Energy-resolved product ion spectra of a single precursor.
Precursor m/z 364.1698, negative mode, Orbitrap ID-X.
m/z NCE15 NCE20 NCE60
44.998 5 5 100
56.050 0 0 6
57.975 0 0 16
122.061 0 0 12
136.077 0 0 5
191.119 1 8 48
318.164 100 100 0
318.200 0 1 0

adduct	[M+HCOO]-
fragments	318.164 C17H24N3OS-; 191.119 C11H15N2O-; 122.061 C7H8NO-; 57.975 CNS-
formula	C17H25N3OS
smiles	COc1cccc(N2CCN(C(=S)NC3CCCC3)CC2)c1
